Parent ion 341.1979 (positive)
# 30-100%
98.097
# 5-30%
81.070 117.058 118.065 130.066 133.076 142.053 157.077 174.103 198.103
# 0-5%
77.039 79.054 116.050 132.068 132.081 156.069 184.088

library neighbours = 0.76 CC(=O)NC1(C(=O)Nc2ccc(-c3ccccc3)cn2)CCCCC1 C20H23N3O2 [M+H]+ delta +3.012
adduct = [M+H]+
candidate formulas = C16H25FN4O3 (-1.3 ppm), C10H26FN8O2P (+1.7 ppm), C19H24N4O2 (+2.1 ppm), C17H29N2O3P (-2.8 ppm), C11H29ClN8S (-5.3 ppm); 39 CHNOPSFCl formulas within 10 ppm
formula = C19H24N4O2
rdbe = 10
smiles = CC(=O)NC1(C(=O)Nc2cc(C)n(-c3ccccc3)n2)CCCCC1
instrument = Bruker timsTOF Pro 2
collision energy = 60 eV
ccs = 188.3
